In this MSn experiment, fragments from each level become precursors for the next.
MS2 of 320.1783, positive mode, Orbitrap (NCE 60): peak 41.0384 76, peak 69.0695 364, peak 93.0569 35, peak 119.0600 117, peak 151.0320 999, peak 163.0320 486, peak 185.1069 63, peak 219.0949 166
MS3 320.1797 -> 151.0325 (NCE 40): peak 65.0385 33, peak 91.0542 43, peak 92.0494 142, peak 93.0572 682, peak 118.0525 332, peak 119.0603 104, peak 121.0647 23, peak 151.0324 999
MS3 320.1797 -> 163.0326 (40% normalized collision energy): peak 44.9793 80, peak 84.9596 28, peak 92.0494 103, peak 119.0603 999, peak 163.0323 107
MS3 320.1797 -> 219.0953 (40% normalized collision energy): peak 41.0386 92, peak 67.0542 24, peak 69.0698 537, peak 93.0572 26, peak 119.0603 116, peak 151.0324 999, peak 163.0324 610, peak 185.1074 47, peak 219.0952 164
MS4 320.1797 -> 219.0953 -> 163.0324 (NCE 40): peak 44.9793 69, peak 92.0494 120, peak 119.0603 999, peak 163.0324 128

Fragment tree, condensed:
C17H26N3OS+ -(C10H19NO)-> C7H7N2S+
C17H26N3OS+ -(C9H19NO)-> C8H7N2S+
C17H26N3OS+ -(C5H11NO)-> C12H15N2S+ -(C4H8)-> C8H7N2S+
adduct: [M+H]+
formula: C17H25N3OS
smiles: CCCCC(=O)NC(=S)Nc1ccccc1N1CCCCC1
name: N-pentanoyl-N'-[2-(1-piperidinyl)phenyl]thiourea
